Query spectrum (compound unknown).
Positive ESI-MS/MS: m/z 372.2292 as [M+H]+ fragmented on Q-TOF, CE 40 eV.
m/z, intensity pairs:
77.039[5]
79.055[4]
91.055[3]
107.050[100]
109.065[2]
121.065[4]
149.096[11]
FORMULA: C21H29N3O3
SMILES: COC1(c2nc(C3CC3)no2)CCN(Cc2ccccc2OC(C)C)CC1
